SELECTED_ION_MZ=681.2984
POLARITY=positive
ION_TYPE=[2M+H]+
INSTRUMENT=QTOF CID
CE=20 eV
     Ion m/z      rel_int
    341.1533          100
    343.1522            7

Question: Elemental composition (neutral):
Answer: C16H24N2O4S
